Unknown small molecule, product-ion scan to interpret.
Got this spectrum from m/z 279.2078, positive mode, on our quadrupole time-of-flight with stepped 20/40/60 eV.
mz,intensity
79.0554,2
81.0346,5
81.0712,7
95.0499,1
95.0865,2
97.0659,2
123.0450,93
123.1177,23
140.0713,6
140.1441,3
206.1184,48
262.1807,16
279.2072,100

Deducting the [M+H]+ adduct from the precursor gives 279.2078 - 1.0073 = 278.2005 Da.
Got 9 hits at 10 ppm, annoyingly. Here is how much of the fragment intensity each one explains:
C9H26N8S +1.5 ppm, 95%
C16H26N2O2 +3.9 ppm, 100%
C11H27ClN6 +7.0 ppm, 35%
C9H23FN8O +9.5 ppm, 50%
m/z 97.0659: C6H9O+ (C16H26N2O2); unassigned (C9H26N8S).
Assigned: C16H26N2O2; ppm error +3.9; rings + double bonds 5.
Key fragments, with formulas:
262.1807 C16H24NO2+, loss of ammonia (H3N)
206.1184 C12H16NO2+, loss of C4H11N
123.1177 C9H15+, loss of C7H12N2O2
123.0450 C7H7O2+, loss of C9H20N2
81.0712 C6H9+, loss of C10H18N2O2
Substructure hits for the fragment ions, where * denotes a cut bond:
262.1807 *C(C)(C)CC(CC(*)(C)C)NC(=O)c1cc(C)oc1C
123.0450 *C(=O)c1cc(C)oc1C
It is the C16H26N2O2 compound drawn as Cc1cc(C(=O)NC2CC(C)(C)NC(C)(C)C2)c(C)o1.
